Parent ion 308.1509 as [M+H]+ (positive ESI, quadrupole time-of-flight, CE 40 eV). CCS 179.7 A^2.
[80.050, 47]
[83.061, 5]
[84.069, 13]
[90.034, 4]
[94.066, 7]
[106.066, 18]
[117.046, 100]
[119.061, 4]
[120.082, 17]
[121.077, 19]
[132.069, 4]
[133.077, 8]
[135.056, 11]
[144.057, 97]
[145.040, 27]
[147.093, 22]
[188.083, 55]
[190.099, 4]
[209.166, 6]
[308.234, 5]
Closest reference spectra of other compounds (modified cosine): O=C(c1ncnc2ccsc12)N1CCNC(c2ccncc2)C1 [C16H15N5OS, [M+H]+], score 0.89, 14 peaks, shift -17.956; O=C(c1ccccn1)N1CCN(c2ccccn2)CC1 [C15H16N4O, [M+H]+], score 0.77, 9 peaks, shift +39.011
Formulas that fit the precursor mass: C17H17N5O (+1.0 ppm), C14H18FN5O2 (-2.7 ppm), C13H23ClFN3O2 (-8.7 ppm), C10H22N5O4P (+8.7 ppm), C14H21N5OS (-10.0 ppm); 24 CHNOPSFCl formulas within 10 ppm
Formula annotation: C17H17N5O
Annotated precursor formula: C17H18N5O+
Propose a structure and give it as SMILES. Cc1nc(C(=O)N2CCNC(c3ccncc3)C2)ccc1C#N
Chemical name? 2-methyl-6-[3-(pyridin-4-yl)piperazine-1-carbonyl]pyridine-3-carbonitrile
